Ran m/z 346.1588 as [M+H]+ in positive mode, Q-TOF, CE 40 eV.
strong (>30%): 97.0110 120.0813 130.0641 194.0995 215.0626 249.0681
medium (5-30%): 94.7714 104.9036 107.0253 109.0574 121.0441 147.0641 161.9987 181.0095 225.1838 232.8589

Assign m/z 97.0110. C5H5S+. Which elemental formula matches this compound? C18H23N3O2S. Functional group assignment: amide, urea, benzene ring, thiophene. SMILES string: CCN(Cc1cccs1)C(=O)NC(C)c1cccc(NC(C)=O)c1. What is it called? N-{3-[1-({ethyl[(thiophen-2-yl)methyl]carbamoyl}amino)ethyl]phenyl}acetamide.
